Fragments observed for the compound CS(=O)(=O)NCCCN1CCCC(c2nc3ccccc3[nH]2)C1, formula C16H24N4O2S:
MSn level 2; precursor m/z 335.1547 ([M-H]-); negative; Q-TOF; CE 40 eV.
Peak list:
strong (>30%): 93.9974 [CH4NO2S-] 257.1780 [C15H21N4-]
medium (5-30%): 151.0545 [C4H11N2O2S-] 171.0927 [C11H11N2-] 183.0927 [C12H11N2-] 198.1045 [C12H12N3-] 200.1197 [C12H14N3-] 335.1562 [C16H23N4O2S-]
CCS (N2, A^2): 176.3
